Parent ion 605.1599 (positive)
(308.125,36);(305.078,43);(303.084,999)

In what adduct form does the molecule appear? [2M+H]+. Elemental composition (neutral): C12H18N2O3S2. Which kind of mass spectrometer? Bruker timsTOF Pro 2. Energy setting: 20 eV. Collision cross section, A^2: 223.0.
